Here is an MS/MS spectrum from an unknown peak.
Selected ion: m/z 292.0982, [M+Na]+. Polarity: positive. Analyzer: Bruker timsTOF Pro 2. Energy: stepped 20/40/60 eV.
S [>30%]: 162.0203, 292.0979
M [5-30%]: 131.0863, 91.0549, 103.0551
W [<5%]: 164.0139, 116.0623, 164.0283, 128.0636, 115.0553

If [M+Na]+ is correct, the neutral compound is 292.0982 - 22.9892 = 269.1090 Da.
Mass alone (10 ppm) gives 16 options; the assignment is C13H19NO3S, error +1.5 ppm, RDBE 5.
Taking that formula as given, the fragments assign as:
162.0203 C3H9NNaO3S+, loss of C10H10
131.0863 C10H11+, loss of C3H8NNaO3S
103.0551 C8H7+, loss of C5H12NNaO3S
91.0549 C7H7+, loss of C6H12NNaO3S
The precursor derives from 2-methoxy-N-(1-phenylcyclobutyl)ethane-1-sulfonamide (C13H19NO3S), SMILES COCCS(=O)(=O)NC1(c2ccccc2)CCC1.
